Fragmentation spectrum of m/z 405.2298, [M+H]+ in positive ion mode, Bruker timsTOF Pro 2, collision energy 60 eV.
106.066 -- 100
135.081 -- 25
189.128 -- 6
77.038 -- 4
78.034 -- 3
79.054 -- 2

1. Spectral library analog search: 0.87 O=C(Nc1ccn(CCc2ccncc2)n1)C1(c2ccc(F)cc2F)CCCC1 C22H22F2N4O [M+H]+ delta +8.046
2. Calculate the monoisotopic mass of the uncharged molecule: 404.2212
3. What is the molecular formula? C24H28N4O2
4. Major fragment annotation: 189.128 C13H17O+; 135.081 C9H11O+; 106.066 C7H8N+
5. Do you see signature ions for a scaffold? 77.038 = phenyl
6. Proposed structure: COc1cc(C2(C(=O)Nc3ccn(CCc4ccncc4)n3)CCCC2)ccc1C
7. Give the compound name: 1-(3-methoxy-4-methylphenyl)-N-{1-[2-(pyridin-4-yl)ethyl]-1H-pyrazol-3-yl}cyclopentane-1-carboxamide
